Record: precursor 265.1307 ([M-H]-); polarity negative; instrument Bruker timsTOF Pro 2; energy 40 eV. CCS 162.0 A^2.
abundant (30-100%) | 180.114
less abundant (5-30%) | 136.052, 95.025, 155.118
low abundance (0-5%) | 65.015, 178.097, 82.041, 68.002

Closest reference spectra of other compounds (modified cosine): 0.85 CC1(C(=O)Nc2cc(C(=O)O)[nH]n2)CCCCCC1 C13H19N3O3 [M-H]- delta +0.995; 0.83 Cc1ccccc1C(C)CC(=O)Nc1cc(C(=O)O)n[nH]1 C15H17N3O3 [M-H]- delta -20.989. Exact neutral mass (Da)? 266.1379. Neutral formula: C12H18N4O3. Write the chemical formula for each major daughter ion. 180.114 C9H14N3O-, 178.097 C9H12N3O-, 155.118 C8H15N2O-, 136.052 C6H6N3O-, 95.025 C4H3N2O-, 65.015 C3HN2-. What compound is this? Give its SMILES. CCC1C(C(=O)Nc2cc(C(=O)O)[nH]n2)CCN1C. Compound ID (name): rac-3-[(2R,3S)-2-ethyl-1-methylpyrrolidine-3-amido]-1H-pyrazole-5-carboxylic acid.
